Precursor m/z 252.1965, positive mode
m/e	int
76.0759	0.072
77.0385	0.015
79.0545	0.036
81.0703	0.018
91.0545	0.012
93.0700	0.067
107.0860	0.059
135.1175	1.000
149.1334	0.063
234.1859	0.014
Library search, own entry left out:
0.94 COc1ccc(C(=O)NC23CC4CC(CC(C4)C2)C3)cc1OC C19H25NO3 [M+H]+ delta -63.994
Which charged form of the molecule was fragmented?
[M+H]+
Neutral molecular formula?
C15H25NO2
Composition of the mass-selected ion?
C15H26NO2+
What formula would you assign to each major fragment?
135.1175 C10H15+; 93.0700 C7H9+; 76.0759 C3H10NO+
Rings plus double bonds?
4
Structural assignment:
O=C(CC12CC3CC(CC(C3)C1)C2)NCCCO
Instrument:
Bruker timsTOF Pro 2
Which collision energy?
40 eV
CCS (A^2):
162.4
